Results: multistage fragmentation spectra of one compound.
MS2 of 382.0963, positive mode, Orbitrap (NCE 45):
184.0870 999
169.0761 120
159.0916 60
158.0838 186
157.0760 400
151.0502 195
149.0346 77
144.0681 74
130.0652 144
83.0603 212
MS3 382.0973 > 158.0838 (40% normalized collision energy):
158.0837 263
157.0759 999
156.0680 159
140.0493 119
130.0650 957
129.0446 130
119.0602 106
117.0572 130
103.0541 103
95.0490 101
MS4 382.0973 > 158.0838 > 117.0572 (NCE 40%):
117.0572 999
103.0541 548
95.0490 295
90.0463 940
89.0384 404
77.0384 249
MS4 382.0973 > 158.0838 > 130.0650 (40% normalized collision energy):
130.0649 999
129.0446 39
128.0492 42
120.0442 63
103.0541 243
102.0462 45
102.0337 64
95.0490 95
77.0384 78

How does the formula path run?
C18H16N5O3S+ -(C8H6N3O3S)-> C10H10N2+ -(C2H3N)-> C8H7N+
C18H16N5O3S+ -(C8H6N3O3S)-> C10H10N2+ -(CH2N)-> C9H8N+
1. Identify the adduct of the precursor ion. [M+H]+
2. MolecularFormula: C18H15N5O3S
3. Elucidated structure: O=c1[nH]c2ccc(S(=O)(=O)N3Cc4cnn(-c5ccccc5)c4C3)cc2[nH]1
